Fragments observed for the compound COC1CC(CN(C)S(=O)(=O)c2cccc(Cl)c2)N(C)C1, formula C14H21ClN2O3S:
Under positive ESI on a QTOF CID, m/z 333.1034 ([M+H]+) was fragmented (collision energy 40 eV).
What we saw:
m/z & Relative % & Ion \\
81.058 & 13 & C5H7N+ \\
82.066 & 20 & C5H8N+ \\
94.066 & 18 & C6H8N+ \\
96.081 & 53 & C6H10N+ \\
114.092 & 23 & C6H12NO+ \\
128.107 & 100 & C7H14NO+ \\
Collision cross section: 171.2
